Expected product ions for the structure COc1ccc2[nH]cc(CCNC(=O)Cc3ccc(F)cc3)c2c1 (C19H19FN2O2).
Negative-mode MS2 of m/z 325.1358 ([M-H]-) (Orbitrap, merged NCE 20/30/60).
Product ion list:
41.998(0.28) (CNO-); 109.045(0.06) (C7H6F-); 144.045(0.35) (C9H6NO-); 145.052(0.09) (C9H7NO-); 152.051(0.03); 157.052(0.05) (C10H7NO-); 174.079(0.06) (C10H10N2O-); 189.103(0.14) (C11H13N2O-); 215.082(0.05) (C12H11N2O2-); 310.112(0.38) (C18H15FN2O2-); 325.135(1.00) (C19H18FN2O2-)
